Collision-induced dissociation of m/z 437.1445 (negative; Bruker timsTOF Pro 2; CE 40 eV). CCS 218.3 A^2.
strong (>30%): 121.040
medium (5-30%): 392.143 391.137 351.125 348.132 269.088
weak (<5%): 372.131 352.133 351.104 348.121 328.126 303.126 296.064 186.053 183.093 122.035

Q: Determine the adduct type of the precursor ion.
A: [M+HCOO]-
Q: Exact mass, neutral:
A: 392.1460
Q: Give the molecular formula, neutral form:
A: C19H19F3N4O2
Q: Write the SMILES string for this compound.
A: NC(=O)c1ccc(C(=O)NC2CCN(Cc3ccc(C(F)(F)F)cc3)C2)nc1
